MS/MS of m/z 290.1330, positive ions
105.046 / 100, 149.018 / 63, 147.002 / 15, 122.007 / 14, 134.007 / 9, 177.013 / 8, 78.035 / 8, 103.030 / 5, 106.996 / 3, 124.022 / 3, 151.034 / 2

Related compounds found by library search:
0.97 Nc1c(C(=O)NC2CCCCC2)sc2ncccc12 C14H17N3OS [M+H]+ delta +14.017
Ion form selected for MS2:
[M+H]+
From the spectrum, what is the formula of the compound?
C15H19N3OS
What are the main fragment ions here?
177.013 C8H5N2OS+, 149.018 C7H5N2S+, 147.002 C7H3N2S+, 134.007 C7H4NS+, 78.035 C5H4N+
Deduced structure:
C(C)C1CCN(C(=O)c2sc3ncccc3c2N)CC1
Instrument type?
Bruker timsTOF Pro 2
Energy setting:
60 eV
Collision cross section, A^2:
172.2
